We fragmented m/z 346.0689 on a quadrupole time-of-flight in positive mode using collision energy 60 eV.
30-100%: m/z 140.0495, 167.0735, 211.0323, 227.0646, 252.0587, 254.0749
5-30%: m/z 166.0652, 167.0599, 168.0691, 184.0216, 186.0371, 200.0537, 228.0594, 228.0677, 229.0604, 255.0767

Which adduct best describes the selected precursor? [M+H]+
Possible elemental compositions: C16H15N3O2S2 (+3.1 ppm), C11H13F2N7S2 (-7.4 ppm), C21H15NS2 (-8.6 ppm); 106 CHNOPSFCl formulas within 10 ppm
Which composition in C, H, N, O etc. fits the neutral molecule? C16H15N3O2S2
What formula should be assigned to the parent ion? C16H16N3O2S2+
Fragment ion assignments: 254.0749 C14H12N3S+; 252.0587 C14H10N3S+; 228.0594 C12H10N3S+; 211.0323 C12H7N2S+
Structure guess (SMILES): O=S1(=O)CCC(Nc2ncnc3scc(-c4ccccc4)c23)C1
Identified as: 3-({5-phenylthieno[2,3-d]pyrimidin-4-yl}amino)-1lambda6-thiolane-1,1-dione
